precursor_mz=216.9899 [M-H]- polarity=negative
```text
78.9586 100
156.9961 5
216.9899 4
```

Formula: C7H7O6P
Precursor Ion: C7H6O6P-
Fragments: 78.9586 O3P-
Diagnostic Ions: 78.9586 = metaphosphate
Groups: carboxylic acid, phosphate, benzene ring
Name: fosfosal
Smiles: O=C(O)c1ccccc1OP(=O)(O)O
Instrument: Orbitrap ID-X
Collision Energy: 15% (normalized)
